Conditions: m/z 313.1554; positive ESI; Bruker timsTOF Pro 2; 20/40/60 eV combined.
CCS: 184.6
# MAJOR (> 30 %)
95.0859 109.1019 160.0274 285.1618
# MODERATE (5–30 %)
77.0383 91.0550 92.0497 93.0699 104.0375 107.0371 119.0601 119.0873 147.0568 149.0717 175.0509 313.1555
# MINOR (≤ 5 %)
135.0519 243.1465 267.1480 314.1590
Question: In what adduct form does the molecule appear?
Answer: [M+H-H2O]+
Question: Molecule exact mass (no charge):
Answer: 330.1580
Question: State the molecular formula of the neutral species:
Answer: C18H22N2O4
Question: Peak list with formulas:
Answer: 285.1618 C17H21N2O2+, 160.0274 C8H4N2O2+, 149.0717 C8H9N2O+, 109.1019 C8H13+, 95.0859 C7H11+
Question: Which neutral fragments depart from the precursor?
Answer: CO (carbon monoxide) to 285.1618
Question: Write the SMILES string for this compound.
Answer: N(C(=O)CC1(C(=O)O)CCCCCC1)c1cc(C#N)ccc1OC
